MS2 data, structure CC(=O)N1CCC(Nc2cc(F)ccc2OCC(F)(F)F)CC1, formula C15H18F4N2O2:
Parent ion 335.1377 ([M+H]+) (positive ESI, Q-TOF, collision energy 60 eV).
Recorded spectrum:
big peaks: 84.081 | mid-size peaks: 127.044 | small peaks: 82.065 / 98.040 / 126.036 / 126.092
